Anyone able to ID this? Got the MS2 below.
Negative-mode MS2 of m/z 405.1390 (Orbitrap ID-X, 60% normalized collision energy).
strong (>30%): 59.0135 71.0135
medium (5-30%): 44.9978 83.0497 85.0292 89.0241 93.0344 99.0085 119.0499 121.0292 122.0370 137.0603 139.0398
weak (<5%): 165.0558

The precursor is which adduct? [M-H]-
Formula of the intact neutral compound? C17H26O11
Candidate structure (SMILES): CC(=O)OC1(C)CC(O)C2(O)C=COC(OC3OC(CO)C(O)C(O)C3O)C12
Record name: 8-O-Acetylharpagide
